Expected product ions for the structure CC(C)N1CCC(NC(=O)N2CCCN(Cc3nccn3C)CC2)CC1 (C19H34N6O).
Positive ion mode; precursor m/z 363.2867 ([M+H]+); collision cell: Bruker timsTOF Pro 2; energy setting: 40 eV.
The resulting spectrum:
mass <- c(84.0814, 95.0611, 113.1081, 126.1285, 127.0873, 169.1345, 195.1612)
ab <- c(0.068, 0.109, 0.210, 0.050, 0.184, 1.000, 0.191)
Collision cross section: 189.0
